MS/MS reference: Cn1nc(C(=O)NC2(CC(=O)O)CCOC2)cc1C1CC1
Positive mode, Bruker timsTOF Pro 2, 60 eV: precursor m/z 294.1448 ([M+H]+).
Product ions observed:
80.050|97
81.045|42
81.058|37
82.065|27
94.065|31
105.045|22
120.057|31
148.088|51
149.071|1000
